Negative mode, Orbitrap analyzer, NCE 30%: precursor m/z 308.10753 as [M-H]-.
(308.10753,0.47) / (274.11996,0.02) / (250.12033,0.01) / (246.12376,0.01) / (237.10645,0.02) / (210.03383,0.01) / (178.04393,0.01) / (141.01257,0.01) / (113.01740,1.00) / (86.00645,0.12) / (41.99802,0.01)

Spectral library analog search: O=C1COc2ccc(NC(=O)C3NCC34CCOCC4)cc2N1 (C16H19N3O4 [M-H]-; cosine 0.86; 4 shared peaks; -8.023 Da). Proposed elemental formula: C14H19N3O3S. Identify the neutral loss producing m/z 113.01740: C10H13NO3. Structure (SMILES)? Cc1ncc(NC(=O)C(=O)NC2CC3CC(CO)CC32)s1.
